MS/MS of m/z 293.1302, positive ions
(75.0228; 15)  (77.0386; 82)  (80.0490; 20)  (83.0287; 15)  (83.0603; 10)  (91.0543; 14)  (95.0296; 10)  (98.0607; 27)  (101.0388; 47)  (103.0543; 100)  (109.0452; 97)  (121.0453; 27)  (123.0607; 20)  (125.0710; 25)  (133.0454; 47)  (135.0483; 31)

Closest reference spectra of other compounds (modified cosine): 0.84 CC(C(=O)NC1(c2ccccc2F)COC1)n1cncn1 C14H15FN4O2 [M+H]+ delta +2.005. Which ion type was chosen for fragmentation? [M+H]+. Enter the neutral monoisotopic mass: 292.1223. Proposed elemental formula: C15H17FN2O3. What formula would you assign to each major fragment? 135.0483 C8H6FN+, 133.0454 C9H6F+, 121.0453 C8H6F+, 109.0452 C7H6F+, 103.0543 C8H7+, 101.0388 C8H5+, 98.0607 C5H8NO+, 77.0386 C6H5+. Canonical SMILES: O=C1CC(C(=O)NC2(c3ccccc3F)COC2)CCN1. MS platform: Bruker timsTOF Pro 2. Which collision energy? 60 eV. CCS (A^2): 160.9.
